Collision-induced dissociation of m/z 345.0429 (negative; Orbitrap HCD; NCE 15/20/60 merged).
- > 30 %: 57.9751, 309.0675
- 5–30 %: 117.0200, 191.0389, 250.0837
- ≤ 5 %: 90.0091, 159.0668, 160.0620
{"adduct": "[M+Cl]-", "formula": "C13H10N8S", "smiles": "Cn1c(Sc2ncc(C#N)c(N)n2)nnc1-c1ccncc1"}
